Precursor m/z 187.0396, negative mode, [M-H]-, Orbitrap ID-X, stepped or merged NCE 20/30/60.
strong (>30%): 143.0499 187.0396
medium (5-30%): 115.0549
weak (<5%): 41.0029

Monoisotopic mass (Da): 188.0473
Best-matching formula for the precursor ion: C11H7O3-
Which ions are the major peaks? 143.0499 C10H7O-, 115.0549 C9H7-
What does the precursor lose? CO2 (carbon dioxide) to 143.0499
Elemental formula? C11H8O3
Predicted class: Naphthalenecarboxylic acids and derivatives
Functional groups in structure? carboxylic acid; phenol; benzene ring
Structure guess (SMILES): O=C(O)c1ccc2ccccc2c1O
Compound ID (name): 1-Hydroxy-2-naphthoic acid
